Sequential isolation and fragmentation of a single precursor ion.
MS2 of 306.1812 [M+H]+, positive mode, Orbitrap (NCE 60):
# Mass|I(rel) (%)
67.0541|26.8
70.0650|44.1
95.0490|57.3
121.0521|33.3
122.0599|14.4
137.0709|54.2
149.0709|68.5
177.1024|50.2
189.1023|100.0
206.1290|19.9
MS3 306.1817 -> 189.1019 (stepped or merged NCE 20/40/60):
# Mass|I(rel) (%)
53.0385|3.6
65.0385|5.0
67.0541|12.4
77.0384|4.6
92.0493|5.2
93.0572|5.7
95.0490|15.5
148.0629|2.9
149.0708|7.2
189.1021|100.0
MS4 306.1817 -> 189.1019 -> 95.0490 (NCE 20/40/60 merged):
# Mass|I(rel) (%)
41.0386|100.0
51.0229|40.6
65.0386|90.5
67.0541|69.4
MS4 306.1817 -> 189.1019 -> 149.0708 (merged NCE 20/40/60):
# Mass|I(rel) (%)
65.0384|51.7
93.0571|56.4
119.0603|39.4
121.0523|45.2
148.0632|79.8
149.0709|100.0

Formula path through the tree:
C16H24N3O3+ -(C5H11NO2)-> C11H13N2O+ -(C3H4)-> C8H9N2O+
FORMULA: C16H23N3O3
SMILES: CC(C)(C)OC(=O)N1CC(Cn2nc(C3CC3)ccc2=O)C1
